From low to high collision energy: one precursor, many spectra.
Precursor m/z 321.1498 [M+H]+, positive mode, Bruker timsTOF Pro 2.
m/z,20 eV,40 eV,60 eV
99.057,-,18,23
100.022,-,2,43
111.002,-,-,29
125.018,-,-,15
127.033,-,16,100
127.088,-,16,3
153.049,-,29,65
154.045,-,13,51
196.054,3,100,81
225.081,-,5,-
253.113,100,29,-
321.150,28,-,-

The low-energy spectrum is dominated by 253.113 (C11H17N4OS+), the high-energy spectrum by 127.033 (C5H7N2S+).
FRAGMENTS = 253.113 C11H17N4OS+, 196.054 C8H10N3OS+, 154.045 C6H8N3S+, 153.049 C7H9N2S+, 127.088 C6H11N2O+, 127.033 C5H7N2S+, 125.018 C5H5N2S+, 111.002 C4H3N2S+
FORMULA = C14H20N6OS
SMILES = O=C(NCCCn1ccnc1)N1CCN(c2nccs2)CC1
